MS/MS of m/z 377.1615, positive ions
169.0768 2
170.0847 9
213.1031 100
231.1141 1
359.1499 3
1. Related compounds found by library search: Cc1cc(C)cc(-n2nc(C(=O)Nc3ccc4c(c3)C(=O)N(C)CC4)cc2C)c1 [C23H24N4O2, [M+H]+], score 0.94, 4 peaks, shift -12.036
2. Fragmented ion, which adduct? [M+H]+
3. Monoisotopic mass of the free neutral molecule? 376.1535
4. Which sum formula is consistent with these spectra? C21H20N4O3
5. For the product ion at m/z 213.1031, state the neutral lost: C8H8N2O2
6. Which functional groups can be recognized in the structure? amide, lactam, benzene ring, pyrazole
7. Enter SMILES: O1CC(=O)Nc2ccc(NC(=O)c3cc(C)n(-c4cc(C)cc(C)c4)n3)cc21
8. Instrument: Bruker timsTOF Pro 2
9. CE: 40 eV
10. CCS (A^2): 204.2
